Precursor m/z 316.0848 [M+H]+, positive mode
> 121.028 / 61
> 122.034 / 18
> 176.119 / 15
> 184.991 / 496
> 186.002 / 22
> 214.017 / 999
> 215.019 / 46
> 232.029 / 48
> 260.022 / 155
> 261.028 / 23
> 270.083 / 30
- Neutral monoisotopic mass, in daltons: 315.0777
- What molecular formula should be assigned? C13H17NO6S
- Label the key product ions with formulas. 260.022 C9H10NO6S+; 214.017 C8H8NO4S+; 184.991 C7H5O4S+
- Which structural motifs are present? carboxylic acid, sulfonamide, benzene ring
- Annotated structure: CCC(C)N(CC(=O)O)S(=O)(=O)c1cccc2c1OCO2
- Instrument: Bruker timsTOF Pro 2
- Energy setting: 20 eV
- Collision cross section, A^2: 158.6
